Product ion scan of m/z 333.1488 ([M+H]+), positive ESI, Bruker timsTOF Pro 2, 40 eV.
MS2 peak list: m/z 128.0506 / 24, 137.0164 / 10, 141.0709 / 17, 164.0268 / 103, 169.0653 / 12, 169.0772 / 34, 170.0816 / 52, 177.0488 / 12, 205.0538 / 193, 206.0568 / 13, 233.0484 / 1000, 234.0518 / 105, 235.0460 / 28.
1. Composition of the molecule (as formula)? C17H21ClN4O
2. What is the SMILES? Cc1nn(-c2ccc(C(=O)N3CCC(CN)C3)cc2)c(C)c1Cl
